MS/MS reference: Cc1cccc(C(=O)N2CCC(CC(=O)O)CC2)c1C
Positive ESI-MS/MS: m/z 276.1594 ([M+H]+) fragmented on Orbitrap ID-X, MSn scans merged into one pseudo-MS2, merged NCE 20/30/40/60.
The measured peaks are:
(276.159, 78) = C16H22NO3+,
(133.065, 100) = C9H9O+,
(123.080, 15),
(105.070, 68) = C8H9+,
(103.054, 24) = C8H7+,
(95.049, 47) = C6H7O+,
(79.054, 42) = C6H7+,
(77.039, 19) = C6H5+
